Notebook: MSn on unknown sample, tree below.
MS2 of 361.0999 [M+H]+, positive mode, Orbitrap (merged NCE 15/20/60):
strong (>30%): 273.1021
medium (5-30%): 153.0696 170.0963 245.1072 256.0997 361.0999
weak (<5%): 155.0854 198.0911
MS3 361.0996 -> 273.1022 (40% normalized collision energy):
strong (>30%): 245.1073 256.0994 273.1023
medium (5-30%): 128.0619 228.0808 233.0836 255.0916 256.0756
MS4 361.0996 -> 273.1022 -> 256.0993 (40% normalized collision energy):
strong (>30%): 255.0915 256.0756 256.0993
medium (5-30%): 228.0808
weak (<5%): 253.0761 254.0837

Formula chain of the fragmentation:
C21H17N2O2S+ -(C3H4OS)-> C18H13N2O+ -(HO)-> C18H12N2+
{"formula": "C21H16N2O2S", "smiles": "CC1SC2(C(=O)Nc3ccccc32)N(c2ccc3ccccc3c2)C1=O"}
